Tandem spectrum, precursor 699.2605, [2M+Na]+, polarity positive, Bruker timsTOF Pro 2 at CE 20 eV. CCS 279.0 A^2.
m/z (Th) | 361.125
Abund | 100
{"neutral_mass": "338.1354", "formula": "C16H17F3N4O"}
